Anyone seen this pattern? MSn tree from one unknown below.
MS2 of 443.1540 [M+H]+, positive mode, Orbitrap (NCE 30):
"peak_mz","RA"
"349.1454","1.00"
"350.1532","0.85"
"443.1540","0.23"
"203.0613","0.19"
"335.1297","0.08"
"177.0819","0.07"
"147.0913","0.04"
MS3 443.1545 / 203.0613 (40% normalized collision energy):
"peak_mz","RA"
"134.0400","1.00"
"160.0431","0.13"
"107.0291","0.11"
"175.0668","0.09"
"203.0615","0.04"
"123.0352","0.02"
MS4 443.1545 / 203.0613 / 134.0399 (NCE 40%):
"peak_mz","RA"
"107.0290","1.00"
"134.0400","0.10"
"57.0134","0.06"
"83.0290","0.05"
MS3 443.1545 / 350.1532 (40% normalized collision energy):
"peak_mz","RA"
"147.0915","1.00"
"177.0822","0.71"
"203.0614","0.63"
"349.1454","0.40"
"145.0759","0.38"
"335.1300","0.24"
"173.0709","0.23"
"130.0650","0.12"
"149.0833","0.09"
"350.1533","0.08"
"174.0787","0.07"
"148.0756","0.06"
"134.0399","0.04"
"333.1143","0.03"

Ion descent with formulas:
C22H24FN4O3S+, minus C11H16N2O2S gives C11H8FN2O+
Elemental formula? C22H23FN4O3S. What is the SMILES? CCS(=O)(=O)N1CCCc2cc(NC(=O)c3cc(-c4ccc(F)cc4)nn3C)ccc21.
